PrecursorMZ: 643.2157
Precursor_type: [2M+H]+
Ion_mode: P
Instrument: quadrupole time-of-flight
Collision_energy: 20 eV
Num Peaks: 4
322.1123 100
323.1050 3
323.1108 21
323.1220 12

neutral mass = 321.1035
formula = C16H19NO4S
fragments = 322.1123 C16H20NO4S+
